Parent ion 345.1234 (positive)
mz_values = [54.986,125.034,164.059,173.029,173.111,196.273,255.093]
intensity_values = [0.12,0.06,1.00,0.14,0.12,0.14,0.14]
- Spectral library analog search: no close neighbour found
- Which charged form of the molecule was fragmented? [M+H]+
- Candidate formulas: C16H17ClN6O (+2.6 ppm), C19H15F3N2O (+7.2 ppm), C14H24F3O2PS (-7.4 ppm), C15H24ClF3OS (-7.9 ppm); 82 CHNOPSFCl formulas within 10 ppm
- Which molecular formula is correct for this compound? C16H17ClN6O
- DBE: 11
- Any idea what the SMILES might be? O=c1nc(NCC2CCN(c3ccccc3Cl)C2)[nH]c2[nH]ncc12
- Instrument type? Bruker timsTOF Pro 2
- Collision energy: 40 eV
- Collision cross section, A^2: 266.6
